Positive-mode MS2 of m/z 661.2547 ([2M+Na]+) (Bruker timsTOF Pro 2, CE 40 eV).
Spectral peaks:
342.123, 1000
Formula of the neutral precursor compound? C19H17N3O2
